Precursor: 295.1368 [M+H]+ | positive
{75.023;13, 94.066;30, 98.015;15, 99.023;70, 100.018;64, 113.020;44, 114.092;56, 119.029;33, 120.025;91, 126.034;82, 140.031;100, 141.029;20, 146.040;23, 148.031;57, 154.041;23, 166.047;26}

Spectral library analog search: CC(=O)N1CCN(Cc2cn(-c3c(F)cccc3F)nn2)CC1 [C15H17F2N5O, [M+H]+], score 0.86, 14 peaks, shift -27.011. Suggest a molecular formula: C14H16F2N4O. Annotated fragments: 114.092 C6H12NO+, 113.020 C6H3F2+, 75.023 C6H3+. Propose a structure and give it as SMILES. OC1CCN(Cc2cn(-c3c(F)cccc3F)nn2)CC1. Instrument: Bruker timsTOF Pro 2. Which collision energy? 60 eV. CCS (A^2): 169.1.
